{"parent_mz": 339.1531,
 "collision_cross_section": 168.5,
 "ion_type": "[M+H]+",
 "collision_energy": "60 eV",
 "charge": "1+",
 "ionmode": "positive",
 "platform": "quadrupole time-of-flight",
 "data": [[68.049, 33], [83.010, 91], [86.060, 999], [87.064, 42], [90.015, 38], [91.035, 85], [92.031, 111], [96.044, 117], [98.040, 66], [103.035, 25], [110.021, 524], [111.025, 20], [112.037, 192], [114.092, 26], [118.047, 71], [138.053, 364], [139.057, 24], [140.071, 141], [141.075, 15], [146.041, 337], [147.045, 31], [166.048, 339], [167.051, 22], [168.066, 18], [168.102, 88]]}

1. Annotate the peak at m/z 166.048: C6H7F3NO+
2. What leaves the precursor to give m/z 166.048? C8H15NO3
3. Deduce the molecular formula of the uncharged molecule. C14H21F3N2O4
4. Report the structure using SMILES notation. COCCC1COCCN1C(=O)C1CC(=O)N(CC(F)(F)F)C1
